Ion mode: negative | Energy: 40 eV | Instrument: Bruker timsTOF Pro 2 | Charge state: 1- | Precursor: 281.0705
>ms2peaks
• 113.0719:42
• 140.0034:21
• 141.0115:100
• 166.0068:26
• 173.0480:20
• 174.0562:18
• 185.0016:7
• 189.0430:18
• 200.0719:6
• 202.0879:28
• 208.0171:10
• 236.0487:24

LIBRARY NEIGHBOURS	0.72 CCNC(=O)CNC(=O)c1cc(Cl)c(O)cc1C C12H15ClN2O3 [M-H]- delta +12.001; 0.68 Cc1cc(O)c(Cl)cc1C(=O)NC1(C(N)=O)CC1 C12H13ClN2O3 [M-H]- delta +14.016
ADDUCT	[M-H]-
FORMULA	C13H15ClN2O3
FRAGMENTS	202.0879 C12H12NO2-; 141.0115 C7H6ClO-; 113.0719 C5H9N2O-
SMILES	Cc1cc(O)c(Cl)cc1C(=O)N1CCCC1C(N)=O
